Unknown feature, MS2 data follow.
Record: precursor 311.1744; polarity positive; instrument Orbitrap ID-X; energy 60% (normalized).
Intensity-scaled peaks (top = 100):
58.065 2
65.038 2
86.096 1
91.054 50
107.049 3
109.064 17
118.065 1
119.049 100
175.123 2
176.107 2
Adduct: [M+H]+
Neutral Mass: 310.1681
Precursor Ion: C19H23N2O2+
Fragments: 119.049 C8H7O+, 91.054 C7H7+
Formula: C19H22N2O2
Rdbe: 10
Groups: amide, benzene ring
Name: 2-methyl-N-{1-methyl-2-[(2-methylbenzoyl)amino]ethyl}benzamide
Smiles: Cc1ccccc1C(=O)NCC(C)NC(=O)c1ccccc1C
